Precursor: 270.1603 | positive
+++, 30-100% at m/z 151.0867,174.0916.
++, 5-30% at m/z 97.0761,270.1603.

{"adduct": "[M+H]+", "neutral_mass": "269.1528", "candidate_formulas": "C8H21ClFN7 (-0.3 ppm), C16H19N3O (+0.8 ppm), C8H23N5O3S (+3.2 ppm), C13H20FN3O2 (-3.5 ppm)", "formula": "C16H19N3O", "fragments": "174.0916 C11H12NO+, 151.0867 C8H11N2O+, 97.0761 C5H9N2+", "rdbe": "9", "groups": "amide, benzene ring, pyrazole", "smiles": "C(CC(=O)N1CCc2ccccc21)n1nc(C)cc1C", "instrument": "Orbitrap ID-X", "collision_energy": "20% (normalized)"}
